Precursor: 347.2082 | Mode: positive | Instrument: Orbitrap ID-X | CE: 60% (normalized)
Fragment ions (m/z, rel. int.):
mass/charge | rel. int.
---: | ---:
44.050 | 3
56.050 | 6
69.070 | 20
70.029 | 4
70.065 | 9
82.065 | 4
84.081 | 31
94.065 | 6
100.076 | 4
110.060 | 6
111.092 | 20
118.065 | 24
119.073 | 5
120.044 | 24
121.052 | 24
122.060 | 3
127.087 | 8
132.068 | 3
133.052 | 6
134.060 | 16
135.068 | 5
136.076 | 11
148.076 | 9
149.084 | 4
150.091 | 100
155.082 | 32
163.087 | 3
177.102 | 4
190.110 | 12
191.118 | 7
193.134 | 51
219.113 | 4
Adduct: [M+H]+
Write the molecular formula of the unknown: C18H26N4O3
Translate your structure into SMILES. COc1ccccc1N1CCN(C(=O)NC2CCCCNC2=O)CC1
